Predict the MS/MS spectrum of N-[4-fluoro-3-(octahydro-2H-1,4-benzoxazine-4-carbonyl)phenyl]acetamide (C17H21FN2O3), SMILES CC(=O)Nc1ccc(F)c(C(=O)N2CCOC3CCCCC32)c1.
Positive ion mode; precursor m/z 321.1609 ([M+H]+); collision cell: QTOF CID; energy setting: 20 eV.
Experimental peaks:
<mzs>124.112 180.046 223.088 224.072 241.099 321.161</mzs>
<intensities>0.08 0.58 0.16 0.17 0.09 1.00</intensities>
<label>"C8H14N+" "C9H7FNO2+" "C11H12FN2O2+" "C11H11FNO3+" "C11H14FN2O3+" "C17H22FN2O3+"</label>
